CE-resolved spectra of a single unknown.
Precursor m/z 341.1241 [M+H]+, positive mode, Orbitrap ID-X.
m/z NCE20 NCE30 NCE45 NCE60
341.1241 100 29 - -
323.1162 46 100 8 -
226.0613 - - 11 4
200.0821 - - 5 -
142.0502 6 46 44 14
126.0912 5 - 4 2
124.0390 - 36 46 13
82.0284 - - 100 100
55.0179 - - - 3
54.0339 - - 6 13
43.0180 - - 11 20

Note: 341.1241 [C17H17N4O4+] is the top peak at low CE, replaced by 82.0284 [C4H4NO+] once the energy is high.
FRAGMENTS: 323.1162 C17H15N4O3+; 226.0613 C12H8N3O2+; 124.0390 C6H6NO2+; 82.0284 C4H4NO+; 54.0339 C3H4N+
FORMULA: C17H16N4O4
SMILES: Cc1noc(C)c1C(=O)Nc1cccc(-n2ncc(C(=O)O)c2C)c1
